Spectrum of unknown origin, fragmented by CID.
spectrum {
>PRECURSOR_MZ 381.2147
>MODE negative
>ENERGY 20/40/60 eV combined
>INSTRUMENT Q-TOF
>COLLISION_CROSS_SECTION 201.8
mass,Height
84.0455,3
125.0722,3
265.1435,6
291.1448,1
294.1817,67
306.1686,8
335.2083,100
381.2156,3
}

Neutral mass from [M+HCOO]-: 381.2147 - 44.9982 = 336.2165 Da.
Mass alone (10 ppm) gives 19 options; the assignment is C17H28N4O3, error +1.1 ppm, RDBE 6.
Top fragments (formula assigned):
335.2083 C17H27N4O3-, loss of formic acid from the adduct (CH2O2)
294.1817 C15H24N3O3-, loss of C3H5NO2
125.0722 C6H9N2O-, loss of C12H20N2O4
Bond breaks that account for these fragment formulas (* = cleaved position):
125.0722 *Nc1c(C)noc1CC
Formula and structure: C17H28N4O3; CCc1onc(C)c1NC(=O)NC1CCN(CC2CCOC2)CC1
